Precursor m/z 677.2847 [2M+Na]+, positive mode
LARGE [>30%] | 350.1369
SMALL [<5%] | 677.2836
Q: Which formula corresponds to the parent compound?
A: C19H21NO4
Q: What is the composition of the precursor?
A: C38H42N2NaO8+
Q: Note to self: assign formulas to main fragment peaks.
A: 350.1369 C19H21NNaO4+
Q: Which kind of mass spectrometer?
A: Bruker timsTOF Pro 2
Q: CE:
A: stepped 20/40/60 eV
Q: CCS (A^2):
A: 248.6
